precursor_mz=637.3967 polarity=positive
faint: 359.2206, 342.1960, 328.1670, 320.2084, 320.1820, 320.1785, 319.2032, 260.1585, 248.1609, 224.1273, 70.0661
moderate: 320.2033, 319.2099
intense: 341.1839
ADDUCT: [2M+H]+
FORMULA: C18H26N2O3
GROUPS: amide; pyrrolidine; furan
NAME: N-{[5-(2-cyclohexylpyrrolidine-1-carbonyl)furan-2-yl]methyl}acetamide
SMILES: CC(=O)NCc1ccc(C(=O)N2CCCC2C2CCCCC2)o1
INSTRUMENT: Bruker timsTOF Pro 2
COLLISION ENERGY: 20/40/60 eV combined
CCS: 250.2
